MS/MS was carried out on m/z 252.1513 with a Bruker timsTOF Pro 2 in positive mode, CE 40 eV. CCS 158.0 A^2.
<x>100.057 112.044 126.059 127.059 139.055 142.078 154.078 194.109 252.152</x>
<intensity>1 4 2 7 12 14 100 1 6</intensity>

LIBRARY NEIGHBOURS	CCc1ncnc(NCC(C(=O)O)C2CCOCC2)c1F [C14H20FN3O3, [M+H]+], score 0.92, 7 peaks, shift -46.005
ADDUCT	[M+H]+
NEUTRAL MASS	251.1434
CANDIDATE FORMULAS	C13H18FN3O (+2.5 ppm), C11H23FNO2P (-4.1 ppm), C12H23ClFNO (-4.8 ppm), C6H15F2N9 (+8.7 ppm); 9 CHNOPSFCl formulas within 10 ppm
FORMULA	C13H18FN3O
FRAGMENTS	154.078 C7H9FN3+; 142.078 C6H9FN3+; 112.044 C5H5FN2+
GROUPS	pyrimidine, aryl fluoride
SMILES	C1CC2(CCO1)CN(c1ncnc(CC)c1F)C2
NAME	2-(6-ethyl-5-fluoropyrimidin-4-yl)-7-oxa-2-azaspiro[3.5]nonane
